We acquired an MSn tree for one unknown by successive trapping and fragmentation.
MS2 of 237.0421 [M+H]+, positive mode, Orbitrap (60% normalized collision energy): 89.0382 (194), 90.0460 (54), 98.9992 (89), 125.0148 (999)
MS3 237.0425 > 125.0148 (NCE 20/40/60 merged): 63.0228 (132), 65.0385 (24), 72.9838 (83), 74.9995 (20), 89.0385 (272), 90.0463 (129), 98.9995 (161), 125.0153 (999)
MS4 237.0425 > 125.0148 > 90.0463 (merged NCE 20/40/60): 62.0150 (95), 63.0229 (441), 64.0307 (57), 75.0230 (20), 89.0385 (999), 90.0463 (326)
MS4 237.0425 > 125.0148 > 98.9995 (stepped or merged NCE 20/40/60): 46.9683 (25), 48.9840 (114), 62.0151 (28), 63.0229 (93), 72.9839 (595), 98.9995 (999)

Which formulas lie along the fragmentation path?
C11H10ClN2O2+ -(C4H4N2O2)-> C7H6Cl+ -(Cl)-> C7H6+
C11H10ClN2O2+ -(C4H4N2O2)-> C7H6Cl+ -(C2H2)-> C5H4Cl+
Question: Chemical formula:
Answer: C11H9ClN2O2
Question: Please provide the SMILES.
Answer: O=C(O)c1cnn(Cc2cccc(Cl)c2)c1
Question: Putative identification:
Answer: 1-(3-chlorobenzyl)-1H-pyrazole-4-carboxylic acid
